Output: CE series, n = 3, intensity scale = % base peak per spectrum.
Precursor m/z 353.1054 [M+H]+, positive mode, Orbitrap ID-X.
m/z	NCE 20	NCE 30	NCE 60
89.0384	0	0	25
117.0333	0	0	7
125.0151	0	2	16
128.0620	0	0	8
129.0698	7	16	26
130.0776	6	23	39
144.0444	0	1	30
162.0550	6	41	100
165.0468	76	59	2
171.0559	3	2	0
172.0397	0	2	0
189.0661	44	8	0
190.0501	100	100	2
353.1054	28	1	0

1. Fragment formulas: 189.0661 C10H9N2O2+; 165.0468 C10H10Cl+; 144.0444 C9H6NO+; 130.0776 C10H10+; 129.0698 C10H9+; 125.0151 C7H6Cl+; 89.0384 C7H5+
2. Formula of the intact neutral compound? C20H17ClN2O2
3. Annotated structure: O=C(NC1CC(c2cccc(Cl)c2)C1)c1cc2ccccc2c(=O)[nH]1
